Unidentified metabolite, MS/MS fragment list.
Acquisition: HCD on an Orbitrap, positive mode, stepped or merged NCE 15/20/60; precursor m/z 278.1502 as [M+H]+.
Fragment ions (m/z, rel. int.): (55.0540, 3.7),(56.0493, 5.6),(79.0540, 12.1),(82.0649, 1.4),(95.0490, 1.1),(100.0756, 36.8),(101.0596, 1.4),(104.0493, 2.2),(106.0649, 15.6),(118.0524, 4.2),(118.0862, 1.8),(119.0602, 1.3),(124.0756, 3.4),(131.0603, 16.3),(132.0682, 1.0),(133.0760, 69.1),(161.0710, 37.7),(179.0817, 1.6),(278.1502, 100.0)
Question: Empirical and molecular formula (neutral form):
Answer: C14H19N3O3
Question: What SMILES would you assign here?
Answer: O=C(O)CCCCNC(=O)C1CCc2ncncc2C1
